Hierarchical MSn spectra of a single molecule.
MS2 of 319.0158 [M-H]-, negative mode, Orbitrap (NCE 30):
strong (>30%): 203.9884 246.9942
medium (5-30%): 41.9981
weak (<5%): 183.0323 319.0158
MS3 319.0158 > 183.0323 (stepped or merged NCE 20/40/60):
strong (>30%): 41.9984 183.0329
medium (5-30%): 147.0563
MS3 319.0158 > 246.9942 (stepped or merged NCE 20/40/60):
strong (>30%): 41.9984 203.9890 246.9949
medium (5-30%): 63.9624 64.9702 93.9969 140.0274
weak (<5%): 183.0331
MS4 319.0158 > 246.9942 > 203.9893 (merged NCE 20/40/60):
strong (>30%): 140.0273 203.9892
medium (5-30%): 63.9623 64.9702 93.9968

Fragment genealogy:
C11H12ClN2O5S- -(C3H4O2)-> C8H8ClN2O3S- -(CHNO)-> C7H7ClNO2S-
What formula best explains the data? C11H13ClN2O5S
Molecular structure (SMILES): CN(CCC(=O)O)S(=O)(=O)c1cc(Cl)cc(C(N)=O)c1
